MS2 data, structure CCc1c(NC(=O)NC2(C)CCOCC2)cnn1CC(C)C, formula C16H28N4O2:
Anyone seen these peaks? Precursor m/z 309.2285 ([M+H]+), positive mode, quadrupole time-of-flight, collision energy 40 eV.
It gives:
- STRONG, >30%: 138.0672 194.1299
- MEDIUM, 5-30%: 110.0356 155.0937 166.1347
- WEAK, <5%: 95.0610 112.0874 211.1560
Ion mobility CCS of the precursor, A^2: 185.4
